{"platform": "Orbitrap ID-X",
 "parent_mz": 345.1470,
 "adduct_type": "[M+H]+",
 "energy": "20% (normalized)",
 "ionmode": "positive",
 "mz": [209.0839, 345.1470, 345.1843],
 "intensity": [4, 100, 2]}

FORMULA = C18H21ClN4O
FRAGMENTS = 209.0839 C11H14ClN2+
SMILES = O=c1ccc(C2CC2)nn1CC1CCN(c2ccncc2Cl)CC1
